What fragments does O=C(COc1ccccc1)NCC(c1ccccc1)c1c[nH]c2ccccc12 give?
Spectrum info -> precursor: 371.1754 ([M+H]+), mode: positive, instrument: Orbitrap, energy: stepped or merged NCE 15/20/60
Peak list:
79.0538,17 C6H7+;95.0487,15 C6H7O+;103.0538,41 C8H7+;105.0443,6;105.0694,11 C8H9+;107.0487,24 C7H7O+
120.0804,6 C8H10N+;132.0804,18 C9H10N+;142.0648,9 C10H8N+;205.0881,6 C15H11N+;220.1120,100 C16H14N+;226.1225,7 C15H16NO+
254.1174,75 C16H16NO2+
